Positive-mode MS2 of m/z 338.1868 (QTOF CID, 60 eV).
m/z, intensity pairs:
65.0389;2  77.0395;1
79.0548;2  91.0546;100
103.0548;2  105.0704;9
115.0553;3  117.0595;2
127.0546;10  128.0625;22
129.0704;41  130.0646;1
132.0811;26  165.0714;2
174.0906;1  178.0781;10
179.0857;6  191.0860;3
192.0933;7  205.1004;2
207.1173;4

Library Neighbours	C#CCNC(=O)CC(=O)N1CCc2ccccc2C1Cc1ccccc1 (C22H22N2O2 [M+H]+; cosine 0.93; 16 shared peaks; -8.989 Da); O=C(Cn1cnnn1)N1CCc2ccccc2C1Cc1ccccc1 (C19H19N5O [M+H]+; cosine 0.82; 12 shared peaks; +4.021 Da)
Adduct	[M+H]+
Candidate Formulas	C20H23N3O2 (+1.5 ppm), C12H24F5N3O2 (+1.9 ppm), C10H21F2N9O2 (+2.7 ppm), C14H25F2N3O4 (-5.3 ppm), C16H19N9 (+9.4 ppm); 30 CHNOPSFCl formulas within 10 ppm
Formula	C20H23N3O2
Precursor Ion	C20H24N3O2+
Fragments	178.0781 C14H10+, 132.0811 C9H10N+, 129.0704 C10H9+, 128.0625 C10H8+, 91.0546 C7H7+
Diagnostic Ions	91.0546 = benzyl/tropylium
Smiles	NC(=O)NCCC(=O)N1CCc2ccccc2C1Cc1ccccc1
Name	[3-(1-benzyl-1,2,3,4-tetrahydroisoquinolin-2-yl)-3-oxopropyl]urea
